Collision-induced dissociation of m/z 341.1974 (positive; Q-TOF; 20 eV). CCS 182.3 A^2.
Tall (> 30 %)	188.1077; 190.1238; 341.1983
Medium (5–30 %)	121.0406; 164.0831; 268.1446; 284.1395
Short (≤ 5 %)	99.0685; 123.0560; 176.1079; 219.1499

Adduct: [M+H]+
Neutral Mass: 340.1899
Precursor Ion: C19H25N4O2+
Formula: C19H24N4O2
Groups: amide; tertiary amine; benzene ring; morpholine
Smiles: Cc1nnccc1C(=O)N(C)CC1OCCN(C)C1c1ccccc1
Name: N,3-dimethyl-N-{[(2S,3S)-4-methyl-3-phenylmorpholin-2-yl]methyl}pyridazine-4-carboxamide
